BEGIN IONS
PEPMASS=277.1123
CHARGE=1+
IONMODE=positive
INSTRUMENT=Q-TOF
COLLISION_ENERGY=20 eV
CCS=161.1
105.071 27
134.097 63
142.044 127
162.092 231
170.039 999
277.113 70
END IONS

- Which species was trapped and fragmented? [M+H]+
- Formula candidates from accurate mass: C13H16N4OS (+2.0 ppm), C10H14F6N2 (-4.0 ppm), C7H19Cl2FN6 (+6.5 ppm), C7H16ClF3N6 (-9.7 ppm); 24 CHNOPSFCl formulas within 10 ppm
- Elemental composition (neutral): C13H16N4OS
- Assign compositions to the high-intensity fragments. 170.039 C6H8N3OS+; 162.092 C10H12NO+; 142.044 C5H8N3S+; 134.097 C9H12N+
- Candidate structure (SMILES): CC(Sc1nncn1C)C(=O)N(C)c1ccccc1
- Assigned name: N-methyl-2-[(4-methyl-4H-1,2,4-triazol-3-yl)sulfanyl]-N-phenylpropanamide
